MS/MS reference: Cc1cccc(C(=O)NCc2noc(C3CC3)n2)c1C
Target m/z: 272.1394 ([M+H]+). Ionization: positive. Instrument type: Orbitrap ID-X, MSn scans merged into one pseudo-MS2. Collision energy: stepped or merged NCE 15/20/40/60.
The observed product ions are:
strong (>30%): 77.0385 [C6H5+] 79.0542 95.0491 105.0699 [C8H9+] 133.0647 [C9H9O+]
medium (5-30%): 51.0229 103.0541 [C8H7+] 123.0805
